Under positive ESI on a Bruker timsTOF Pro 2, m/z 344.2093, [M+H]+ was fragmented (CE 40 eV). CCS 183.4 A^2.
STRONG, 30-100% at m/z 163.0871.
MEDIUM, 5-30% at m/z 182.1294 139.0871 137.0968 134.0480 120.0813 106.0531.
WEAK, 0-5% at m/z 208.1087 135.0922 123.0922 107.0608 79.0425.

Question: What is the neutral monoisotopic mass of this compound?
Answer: 343.2008
Question: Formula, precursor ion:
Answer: C18H26N5O2+
Question: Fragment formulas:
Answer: 182.1294 C9H16N3O+; 163.0871 C9H11N2O+; 139.0871 C7H11N2O+
Question: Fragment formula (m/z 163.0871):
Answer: C9H11N2O+
Question: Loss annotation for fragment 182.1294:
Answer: C9H10N2O
Question: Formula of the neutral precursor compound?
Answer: C18H25N5O2
Question: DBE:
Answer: 9
Question: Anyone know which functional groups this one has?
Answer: urea, pyridine, morpholine, pyrazole
Question: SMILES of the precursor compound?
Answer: C1C(c2cnn(CC)c2)OCCN1C(=O)NC(CC)c1ccncc1
